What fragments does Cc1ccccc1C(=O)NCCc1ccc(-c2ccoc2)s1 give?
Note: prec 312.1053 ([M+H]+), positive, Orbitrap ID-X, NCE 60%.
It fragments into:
65.0383 (3); 91.0539 (73) C7H7+; 93.0694 (2) C7H9+; 107.0487 (3) C7H7O+; 109.0644 (19); 115.0539 (15); 116.0617 (4); 119.0488 (100) C8H7O+; 134.0182 (10) C8H6S+; 149.0416 (3) C9H9S+; 177.0369 (9) C10H9OS+
